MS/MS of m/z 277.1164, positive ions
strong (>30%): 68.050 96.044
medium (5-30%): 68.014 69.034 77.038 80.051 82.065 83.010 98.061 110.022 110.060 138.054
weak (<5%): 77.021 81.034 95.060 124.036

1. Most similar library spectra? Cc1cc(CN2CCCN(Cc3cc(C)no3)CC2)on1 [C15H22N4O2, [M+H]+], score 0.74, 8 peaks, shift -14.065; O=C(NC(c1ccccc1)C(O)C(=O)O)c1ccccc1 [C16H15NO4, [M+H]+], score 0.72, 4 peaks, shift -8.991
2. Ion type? [M+H]+
3. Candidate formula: C12H15F3N2O2
4. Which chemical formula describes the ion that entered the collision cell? C12H16F3N2O2+
5. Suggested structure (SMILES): CCc1noc(C)c1C(=O)N(CC(F)(F)F)C1CC1
6. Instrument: Bruker timsTOF Pro 2
7. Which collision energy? 60 eV
8. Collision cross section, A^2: 155.1
